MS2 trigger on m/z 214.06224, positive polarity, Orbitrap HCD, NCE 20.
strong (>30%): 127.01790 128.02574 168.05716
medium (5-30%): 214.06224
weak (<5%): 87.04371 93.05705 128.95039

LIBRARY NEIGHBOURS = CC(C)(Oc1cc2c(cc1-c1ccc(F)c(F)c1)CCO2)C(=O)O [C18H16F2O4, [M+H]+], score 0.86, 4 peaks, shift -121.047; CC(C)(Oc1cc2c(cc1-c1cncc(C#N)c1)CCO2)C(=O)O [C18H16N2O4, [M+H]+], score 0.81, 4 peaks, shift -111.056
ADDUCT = [M+H]+
CANDIDATE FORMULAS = C8H8FN3O3 (0.0 ppm), C5H13Cl2N5 (+0.8 ppm), C9H12NO3P (-2.4 ppm), C10H12ClNO2 (-3.3 ppm); 5 CHNOPSFCl formulas within 5 ppm
FORMULA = C10H12ClNO2
FRAGMENTS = 168.05716 C9H11ClN+; 128.02574 C6H7ClN+
NEUTRAL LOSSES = CH2O2 (formic acid (or H2O + CO)) to 168.05716
GROUPS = carboxylic acid, aniline nitrogen, benzene ring, aryl chloride
SMILES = CC(C)(Nc1ccc(Cl)cc1)C(=O)O
